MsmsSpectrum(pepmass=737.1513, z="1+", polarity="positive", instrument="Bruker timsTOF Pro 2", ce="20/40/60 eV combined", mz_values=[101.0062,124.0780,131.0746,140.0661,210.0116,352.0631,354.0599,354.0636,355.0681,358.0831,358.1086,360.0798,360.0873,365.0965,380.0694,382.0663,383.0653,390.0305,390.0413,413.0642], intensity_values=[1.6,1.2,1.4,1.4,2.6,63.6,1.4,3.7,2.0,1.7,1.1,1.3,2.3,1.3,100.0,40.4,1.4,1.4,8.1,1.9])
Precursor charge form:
[2M+Na]+
Molecular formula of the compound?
C14H14ClF2N5O2
Parent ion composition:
C28H28Cl2F4N10NaO4+
In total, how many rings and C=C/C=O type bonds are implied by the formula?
9
Functional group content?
amide; methoxy; benzene ring; aryl chloride
SMILES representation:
COc1cc(-n2cnnn2)c(Cl)cc1C(=O)NC1CCCC1(F)F
